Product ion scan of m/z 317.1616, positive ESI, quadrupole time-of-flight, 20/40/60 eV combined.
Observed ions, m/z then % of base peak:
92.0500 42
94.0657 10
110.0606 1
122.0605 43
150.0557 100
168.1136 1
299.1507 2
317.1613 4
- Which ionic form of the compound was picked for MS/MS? [M+H]+
- Identify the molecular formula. C16H20N4O3
- Give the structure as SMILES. Cc1cccn(CC(=O)NC2CCOC2c2ccnn2C)c1=O
